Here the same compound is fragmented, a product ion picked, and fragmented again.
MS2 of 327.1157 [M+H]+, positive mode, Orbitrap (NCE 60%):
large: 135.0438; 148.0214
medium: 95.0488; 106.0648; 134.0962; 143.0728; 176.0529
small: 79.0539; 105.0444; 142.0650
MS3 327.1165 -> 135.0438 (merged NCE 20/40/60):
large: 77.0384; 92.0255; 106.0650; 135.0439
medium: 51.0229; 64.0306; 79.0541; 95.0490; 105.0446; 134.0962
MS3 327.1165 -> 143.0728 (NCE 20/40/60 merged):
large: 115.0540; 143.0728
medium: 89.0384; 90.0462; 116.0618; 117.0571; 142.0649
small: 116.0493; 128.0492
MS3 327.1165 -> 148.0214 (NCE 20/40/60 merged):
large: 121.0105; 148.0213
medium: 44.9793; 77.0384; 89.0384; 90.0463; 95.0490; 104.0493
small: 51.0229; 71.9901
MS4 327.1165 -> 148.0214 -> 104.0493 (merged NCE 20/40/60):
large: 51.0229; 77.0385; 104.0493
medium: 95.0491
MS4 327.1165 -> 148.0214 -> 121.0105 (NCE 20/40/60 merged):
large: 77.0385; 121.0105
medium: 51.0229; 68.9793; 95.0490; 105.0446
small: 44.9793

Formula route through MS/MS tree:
C18H19N2O2S+ -(C10H12N2S)-> C8H7O2+
C18H19N2O2S+ -(C10H13NO2)-> C8H6NS+ -(CS)-> C7H6N+
C18H19N2O2S+ -(C10H13NO2)-> C8H6NS+ -(CHN)-> C7H5S+
- What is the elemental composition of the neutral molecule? C18H18N2O2S
- Structure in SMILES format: COc1ccccc1C(=O)NC(=S)N1CCCc2ccccc21
